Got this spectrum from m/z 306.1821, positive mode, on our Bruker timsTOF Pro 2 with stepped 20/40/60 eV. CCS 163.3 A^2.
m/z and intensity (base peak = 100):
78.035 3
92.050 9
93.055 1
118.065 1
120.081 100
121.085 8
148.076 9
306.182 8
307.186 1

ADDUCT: [M+H]+
CANDIDATE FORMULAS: C16H23N3O3 (+2.9 ppm), C14H25F2N3S (+3.6 ppm), C10H24N7O2P (+6.3 ppm); 16 CHNOPSFCl formulas within 10 ppm
FORMULA: C16H23N3O3
SMILES: COCC(=O)N1CCN(C(=O)C(C)(C)c2ccccn2)CC1
